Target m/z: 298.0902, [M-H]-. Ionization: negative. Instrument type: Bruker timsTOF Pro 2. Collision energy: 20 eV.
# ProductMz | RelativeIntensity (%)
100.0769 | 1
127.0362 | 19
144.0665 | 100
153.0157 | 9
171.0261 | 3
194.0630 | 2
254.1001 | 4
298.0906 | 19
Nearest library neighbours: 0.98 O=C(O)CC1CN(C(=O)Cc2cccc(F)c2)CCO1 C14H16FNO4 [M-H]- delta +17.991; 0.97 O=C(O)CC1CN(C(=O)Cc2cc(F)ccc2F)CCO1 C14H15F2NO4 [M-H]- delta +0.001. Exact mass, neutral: 299.0969. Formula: C14H15F2NO4. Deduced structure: O=C(O)CC1CN(C(=O)Cc2cccc(F)c2F)CCO1. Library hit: 2-{4-[2-(2,3-difluorophenyl)acetyl]morpholin-2-yl}acetic acid.
